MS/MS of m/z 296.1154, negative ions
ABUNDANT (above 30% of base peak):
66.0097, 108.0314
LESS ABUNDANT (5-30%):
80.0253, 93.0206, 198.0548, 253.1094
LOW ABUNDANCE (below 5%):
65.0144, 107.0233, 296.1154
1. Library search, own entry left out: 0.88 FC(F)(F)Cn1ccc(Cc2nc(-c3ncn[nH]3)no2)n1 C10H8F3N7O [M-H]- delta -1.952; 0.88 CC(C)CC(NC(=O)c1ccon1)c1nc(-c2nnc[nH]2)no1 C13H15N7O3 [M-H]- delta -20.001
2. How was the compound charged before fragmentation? [M-H]-
3. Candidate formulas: C15H15N5O2 (+0.3 ppm), C15H23NOS2 (+1.9 ppm), C12H24FNO2S2 (-1.9 ppm); 13 CHNOPSFCl formulas within 5 ppm
4. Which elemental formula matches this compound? C15H15N5O2
5. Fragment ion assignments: 108.0314 C3H2N5-, 66.0097 C2N3-, 65.0144 C3HN2-
6. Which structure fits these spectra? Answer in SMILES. c1cccc2c1C(c1nc(-c3ncn[nH]3)no1)CC(C)(C)O2
7. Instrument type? Orbitrap ID-X, MSn scans merged into one pseudo-MS2
8. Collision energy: merged NCE 15/20/40/60
